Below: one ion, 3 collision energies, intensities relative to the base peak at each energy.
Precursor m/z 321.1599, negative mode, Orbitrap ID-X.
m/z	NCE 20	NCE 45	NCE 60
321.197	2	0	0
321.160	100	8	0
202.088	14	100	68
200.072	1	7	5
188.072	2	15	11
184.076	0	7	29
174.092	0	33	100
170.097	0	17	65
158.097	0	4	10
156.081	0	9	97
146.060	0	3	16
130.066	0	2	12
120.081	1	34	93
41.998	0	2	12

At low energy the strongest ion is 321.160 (C20H21N2O2-), but at high energy 174.092 (C11H12NO-) outgrows it.
{"adduct": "[M-H]-", "formula": "C20H22N2O2", "smiles": "Cc1cccc(C)c1NC(=O)C1CC(=O)N(Cc2ccccc2)C1"}
